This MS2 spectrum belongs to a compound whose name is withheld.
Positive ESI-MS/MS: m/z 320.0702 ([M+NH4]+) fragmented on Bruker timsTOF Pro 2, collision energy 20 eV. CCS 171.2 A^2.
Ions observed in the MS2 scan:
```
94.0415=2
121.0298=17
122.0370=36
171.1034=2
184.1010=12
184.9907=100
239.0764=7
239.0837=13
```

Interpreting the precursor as [M+NH4]+ gives M = 320.0702 - 18.0338, i.e. 302.0364 Da.
Taking C14H10N2O4S from the 69 candidates at 10 ppm (+0.8 ppm error, RDBE 11).
The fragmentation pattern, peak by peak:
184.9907 C7H5O4S+, loss of C7H9N3
121.0298 C7H5O2+, loss of C7H9N3O2S
Fragments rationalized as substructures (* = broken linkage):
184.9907 *S(=O)(=O)c1ccc2c(c1)OCO2
121.0298 *c1ccc2c(c1)OCO2
Identified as N#Cc1ccccc1NS(=O)(=O)c1ccc2c(c1)OCO2 (molecular formula C14H10N2O4S).
